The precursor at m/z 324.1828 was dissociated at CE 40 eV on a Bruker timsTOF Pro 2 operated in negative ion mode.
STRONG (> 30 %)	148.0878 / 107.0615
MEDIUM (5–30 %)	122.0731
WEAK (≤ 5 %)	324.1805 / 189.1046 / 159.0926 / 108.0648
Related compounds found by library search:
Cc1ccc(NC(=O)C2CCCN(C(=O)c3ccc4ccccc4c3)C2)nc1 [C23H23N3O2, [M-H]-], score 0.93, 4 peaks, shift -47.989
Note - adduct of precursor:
[M-H]-
Candidate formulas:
C18H23N5O (-0.6 ppm), C10H27N7O3S (+1.4 ppm), C13H23F4N5 (+3.4 ppm), C14H31NO5S (-6.8 ppm), C12H25F2N5O3 (-7.6 ppm); 20 CHNOPSFCl formulas within 10 ppm
Assigned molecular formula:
C18H23N5O
Identify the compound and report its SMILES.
Cc1cccc(NC(=O)C2CCCN(c3cc(C)nc(C)n3)C2)n1
